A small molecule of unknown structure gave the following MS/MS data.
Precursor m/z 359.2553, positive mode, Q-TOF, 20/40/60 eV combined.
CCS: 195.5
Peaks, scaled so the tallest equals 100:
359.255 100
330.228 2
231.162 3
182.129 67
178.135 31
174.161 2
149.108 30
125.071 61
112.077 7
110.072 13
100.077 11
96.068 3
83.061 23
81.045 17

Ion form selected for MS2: [M+H]+
Deduce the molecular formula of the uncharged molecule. C19H30N6O
Resolved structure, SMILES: C1CN(C)C(c2cncn2C)C(CNCc2ccnn2C2CCCC2)O1
